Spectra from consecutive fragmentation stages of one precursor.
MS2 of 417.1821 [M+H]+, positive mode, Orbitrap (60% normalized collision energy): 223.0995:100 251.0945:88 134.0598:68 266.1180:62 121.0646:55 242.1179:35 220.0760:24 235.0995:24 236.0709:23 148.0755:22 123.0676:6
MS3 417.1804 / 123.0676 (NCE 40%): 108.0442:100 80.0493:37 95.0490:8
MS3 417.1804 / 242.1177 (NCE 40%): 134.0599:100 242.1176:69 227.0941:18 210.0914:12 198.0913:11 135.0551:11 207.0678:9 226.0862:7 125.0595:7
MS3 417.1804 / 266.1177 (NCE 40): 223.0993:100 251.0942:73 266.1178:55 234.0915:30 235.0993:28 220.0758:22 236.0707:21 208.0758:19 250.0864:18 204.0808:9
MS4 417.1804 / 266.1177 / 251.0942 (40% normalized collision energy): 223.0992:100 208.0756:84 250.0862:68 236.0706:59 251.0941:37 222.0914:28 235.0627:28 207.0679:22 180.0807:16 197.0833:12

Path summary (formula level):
C25H25N2O4+, minus C18H16NO3 gives C7H9NO+
C25H25N2O4+, minus C10H9NO2 gives C15H16NO2+
C25H25N2O4+, minus C8H9NO2 gives C17H16NO2+, minus CH3 gives C16H13NO2+
Top-ranked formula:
C25H24N2O4
SMILES:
COc1ccc(NC2=CC(c3cccc(OC)c3)N(c3ccc(OC)cc3)C2=O)cc1
Structure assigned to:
5-(3-methoxyphenyl)-1-(4-methoxyphenyl)-3-[(4-methoxyphenyl)amino]-1,5-dihydro-2H-pyrrol-2-one
